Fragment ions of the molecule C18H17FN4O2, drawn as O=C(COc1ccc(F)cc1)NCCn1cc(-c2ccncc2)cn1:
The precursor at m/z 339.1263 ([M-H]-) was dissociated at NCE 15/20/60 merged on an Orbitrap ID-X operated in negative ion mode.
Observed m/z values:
#1 41.9980: 2
#2 44.9976: 2
#3 110.0405: 5
#4 111.0245: 8
#5 117.0452: 10
#6 144.0558: 100
#7 168.0456: 7
#8 281.1195: 7
#9 339.1251: 8
